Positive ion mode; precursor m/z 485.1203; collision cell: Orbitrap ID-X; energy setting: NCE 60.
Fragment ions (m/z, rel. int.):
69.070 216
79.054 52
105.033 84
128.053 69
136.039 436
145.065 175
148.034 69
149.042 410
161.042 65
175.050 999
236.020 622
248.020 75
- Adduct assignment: [M+H]+
- What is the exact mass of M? 484.1127
- Which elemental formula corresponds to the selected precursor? C24H25N2O5S2+
- Fragmentation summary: 236.020 C11H10NOS2+; 149.042 C9H9S+; 136.039 C7H6NO2+
- Composition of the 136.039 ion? C7H6NO2+
- Loss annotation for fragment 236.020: C13H15NO4
- Chemical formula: C24H24N2O5S2
- Molecular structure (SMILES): Cc1ccc(C=C2SC(=S)N(CCCCCC(=O)Nc3ccc(C(=O)O)c(O)c3)C2=O)cc1
